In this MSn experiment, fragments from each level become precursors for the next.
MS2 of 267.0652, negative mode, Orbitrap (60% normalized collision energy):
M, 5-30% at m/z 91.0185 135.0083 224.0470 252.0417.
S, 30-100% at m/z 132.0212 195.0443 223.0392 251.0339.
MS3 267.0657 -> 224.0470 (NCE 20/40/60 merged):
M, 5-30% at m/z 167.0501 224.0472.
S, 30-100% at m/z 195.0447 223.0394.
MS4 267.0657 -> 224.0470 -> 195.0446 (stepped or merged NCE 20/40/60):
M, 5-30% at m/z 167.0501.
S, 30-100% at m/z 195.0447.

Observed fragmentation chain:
C16H11O4- -(C2H3O)-> C14H8O3- -(CHO)-> C13H7O2-
ADDUCT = [M-H]-
FORMULA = C16H12O4
NP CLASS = Shikimates and Phenylpropanoids > Isoflavonoids > Isoflavones
SMILES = COc1ccc(-c2coc3cc(O)ccc3c2=O)cc1
NAME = formononetin
REPORTED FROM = Trifolium pratense, Dalbergia odorifera and others
